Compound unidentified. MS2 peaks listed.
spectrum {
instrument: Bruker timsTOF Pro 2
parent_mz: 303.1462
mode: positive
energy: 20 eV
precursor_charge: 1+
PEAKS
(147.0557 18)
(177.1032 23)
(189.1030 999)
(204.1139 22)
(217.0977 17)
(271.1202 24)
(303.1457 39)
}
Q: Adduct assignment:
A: [M+H]+
Q: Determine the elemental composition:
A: C15H18N4O3
Q: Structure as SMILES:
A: c12ccccc1n(CCC)c(=O)n2Cc1nc(COC)no1
Q: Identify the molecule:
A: 1-{[3-(methoxymethyl)-1,2,4-oxadiazol-5-yl]methyl}-3-propyl-2,3-dihydro-1H-1,3-benzodiazol-2-one
